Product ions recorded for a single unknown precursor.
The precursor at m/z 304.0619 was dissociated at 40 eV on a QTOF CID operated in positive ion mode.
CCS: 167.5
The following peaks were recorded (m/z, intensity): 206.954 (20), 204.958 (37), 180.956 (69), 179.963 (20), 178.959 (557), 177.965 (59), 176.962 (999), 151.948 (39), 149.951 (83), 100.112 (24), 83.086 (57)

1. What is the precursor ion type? [M+H]+
2. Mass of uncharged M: 303.0541
3. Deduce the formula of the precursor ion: C12H16Cl2N3O2+
4. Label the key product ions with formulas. 204.958 C6H3Cl2N2O2+; 176.962 C5H3Cl2N2O+; 83.086 C6H11+
5. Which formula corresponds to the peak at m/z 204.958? C6H3Cl2N2O2+
6. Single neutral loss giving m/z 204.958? C6H13N
7. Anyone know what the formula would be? C12H15Cl2N3O2
8. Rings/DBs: 6
9. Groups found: amide; aryl chloride
10. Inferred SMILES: O=C(Cn1ncc(Cl)c(Cl)c1=O)NC1CCCCC1
